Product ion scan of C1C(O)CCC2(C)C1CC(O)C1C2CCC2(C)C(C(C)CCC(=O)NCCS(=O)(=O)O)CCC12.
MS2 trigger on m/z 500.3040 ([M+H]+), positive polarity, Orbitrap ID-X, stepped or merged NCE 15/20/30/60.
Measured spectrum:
55.0543:14[C4H7+] 67.0542:17[C5H7+] 72.0803:30[C4H10N+] 81.0699:34[C6H9+] 93.0700:29[C7H9+] 95.0856:29[C7H11+] 105.0700:25[C8H9+] 107.0857:32[C8H11+] 109.1013:17[C8H13+] 119.0857:28[C9H11+] 121.1014:24[C9H13+] 126.0219:95[C2H8NO3S+] 133.1014:32[C10H13+] 135.1170:19[C10H15+] 145.1015:22[C11H13+] 147.1171:22[C11H15+] 159.1172:21[C12H15+] 161.1326:14[C12H17+] 201.1637:17[C15H21+] 464.2828:100[C26H42NO4S+]
